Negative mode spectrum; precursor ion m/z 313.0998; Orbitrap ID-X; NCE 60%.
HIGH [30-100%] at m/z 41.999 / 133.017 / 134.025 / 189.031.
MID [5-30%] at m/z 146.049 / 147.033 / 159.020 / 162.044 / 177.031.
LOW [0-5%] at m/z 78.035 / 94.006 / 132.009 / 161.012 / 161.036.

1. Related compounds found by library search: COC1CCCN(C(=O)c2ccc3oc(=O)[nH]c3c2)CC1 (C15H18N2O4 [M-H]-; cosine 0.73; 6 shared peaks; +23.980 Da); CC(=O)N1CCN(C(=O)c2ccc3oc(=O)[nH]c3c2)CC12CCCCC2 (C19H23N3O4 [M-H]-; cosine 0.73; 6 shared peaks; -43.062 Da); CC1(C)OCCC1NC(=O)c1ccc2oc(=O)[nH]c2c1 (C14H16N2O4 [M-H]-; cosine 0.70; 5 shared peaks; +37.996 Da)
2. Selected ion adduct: [M-H]-
3. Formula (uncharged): C17H15FN2O3
4. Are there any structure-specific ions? 41.999 = cyanate
5. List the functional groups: amide; benzene ring; aryl fluoride
6. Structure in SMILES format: CC(CNC(=O)c1cccc2[nH]c(=O)oc12)c1cccc(F)c1
